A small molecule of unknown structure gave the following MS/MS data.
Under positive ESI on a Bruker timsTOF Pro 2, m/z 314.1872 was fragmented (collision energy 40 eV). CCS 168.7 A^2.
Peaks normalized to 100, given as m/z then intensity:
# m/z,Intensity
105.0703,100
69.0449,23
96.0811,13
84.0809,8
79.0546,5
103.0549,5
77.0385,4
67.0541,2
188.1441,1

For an [M+H]+ ion, the uncharged species has mass 314.1872 - 1.0073 = 313.1799 Da.
Taking C18H23N3O2 from the 26 candidates at 10 ppm (+2.9 ppm error, RDBE 9).
Assign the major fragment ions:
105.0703 C8H9+, loss of C10H15N3O2
103.0549 C8H7+, loss of C10H17N3O2
96.0811 C6H10N+, loss of C12H14N2O2
84.0809 C5H10N+, loss of C13H14N2O2
79.0546 C6H7+, loss of C12H17N3O2
77.0385 C6H5+, loss of C12H19N3O2; phenyl
69.0449 C3H5N2+, loss of C15H19NO2
Formula C18H23N3O2 - structure O=C(COCCc1ccccc1)NC1CCCC1n1ccnc1.
